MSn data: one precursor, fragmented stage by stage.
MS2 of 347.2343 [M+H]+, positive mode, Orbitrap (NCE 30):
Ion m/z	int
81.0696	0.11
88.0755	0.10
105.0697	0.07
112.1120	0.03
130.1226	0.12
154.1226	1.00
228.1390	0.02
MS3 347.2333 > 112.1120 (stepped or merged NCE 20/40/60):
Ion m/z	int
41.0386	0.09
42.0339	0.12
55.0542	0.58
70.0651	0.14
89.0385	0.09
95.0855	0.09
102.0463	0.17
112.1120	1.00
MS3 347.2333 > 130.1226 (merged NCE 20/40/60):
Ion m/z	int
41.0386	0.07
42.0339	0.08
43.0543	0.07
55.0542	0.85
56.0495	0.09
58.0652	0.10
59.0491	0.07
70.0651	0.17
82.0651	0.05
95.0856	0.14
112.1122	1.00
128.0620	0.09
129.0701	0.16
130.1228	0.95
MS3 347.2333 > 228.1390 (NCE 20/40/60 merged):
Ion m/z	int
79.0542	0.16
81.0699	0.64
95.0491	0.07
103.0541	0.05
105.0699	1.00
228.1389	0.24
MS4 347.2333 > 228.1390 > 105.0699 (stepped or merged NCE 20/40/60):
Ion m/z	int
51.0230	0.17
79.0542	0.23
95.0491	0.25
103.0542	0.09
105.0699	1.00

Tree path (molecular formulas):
C20H31N2O3+ -(C13H17NO3)-> C7H14N+
C20H31N2O3+ -(C5H13NO2)-> C15H18NO+ -(C7H9NO)-> C8H9+
Write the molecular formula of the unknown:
C20H30N2O3
Write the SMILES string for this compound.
COCc1cccc(CNC(=O)CC2(N3CCOCC3)CCCC2)c1
